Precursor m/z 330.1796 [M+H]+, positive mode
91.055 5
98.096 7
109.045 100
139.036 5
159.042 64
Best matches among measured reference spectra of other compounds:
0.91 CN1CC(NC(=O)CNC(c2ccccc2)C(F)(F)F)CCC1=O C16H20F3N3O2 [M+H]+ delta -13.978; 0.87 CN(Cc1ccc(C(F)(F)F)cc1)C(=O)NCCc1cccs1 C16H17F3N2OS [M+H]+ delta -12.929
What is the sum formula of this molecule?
C16H22F3N3O
What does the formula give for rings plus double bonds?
6
Report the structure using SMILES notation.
CC1CC(N)CCN1C(=O)CNC(c1ccccc1)C(F)(F)F
MS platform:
Bruker timsTOF Pro 2
Collision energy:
60 eV
Collision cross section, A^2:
171.9
